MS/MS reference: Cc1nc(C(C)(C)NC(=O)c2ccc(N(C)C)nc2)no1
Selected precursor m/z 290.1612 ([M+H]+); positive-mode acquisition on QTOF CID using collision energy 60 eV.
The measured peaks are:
<mass_to_charge>79.0422 80.0499 93.0552 94.0656 106.0529 107.0606 121.0765 123.0555 135.0556 149.0714 150.0703</mass_to_charge>
<I>0.29 0.35 0.21 0.78 0.19 0.19 1.00 0.34 0.53 0.79 0.26</I>
<ion>"C5H5N+" "C5H6N+" "" "" "C6H6N2+" "C6H7N2+" "C7H9N2+" "C6H7N2O+" "C7H7N2O+" "C8H9N2O+" ""</ion>
